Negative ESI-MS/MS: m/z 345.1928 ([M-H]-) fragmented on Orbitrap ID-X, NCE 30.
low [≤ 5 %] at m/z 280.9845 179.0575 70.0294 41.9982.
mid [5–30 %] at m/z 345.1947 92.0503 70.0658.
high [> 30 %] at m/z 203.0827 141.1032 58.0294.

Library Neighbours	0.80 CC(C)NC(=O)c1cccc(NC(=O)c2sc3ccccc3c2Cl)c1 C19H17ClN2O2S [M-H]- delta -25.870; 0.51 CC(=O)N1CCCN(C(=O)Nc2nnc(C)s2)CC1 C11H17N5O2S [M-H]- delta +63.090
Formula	C18H26N4O3
Smiles	CC(=O)N1CCCN(C(=O)Nc2ccc(C(=O)NC(C)C)cc2)CC1
